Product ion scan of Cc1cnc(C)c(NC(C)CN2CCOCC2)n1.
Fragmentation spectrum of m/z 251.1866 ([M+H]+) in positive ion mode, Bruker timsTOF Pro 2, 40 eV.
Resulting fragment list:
80.050|14 C5H6N+; 84.081|3 C5H10N+; 96.068|2 C5H8N2+; 107.061|33 C6H7N2+; 122.072|4 C6H8N3+; 123.079|14; 123.092|8 C7H11N2+; 124.087|5 C6H10N3+; 128.107|25 C7H14NO+; 148.087|4 C8H10N3+; 164.119|100 C9H14N3+
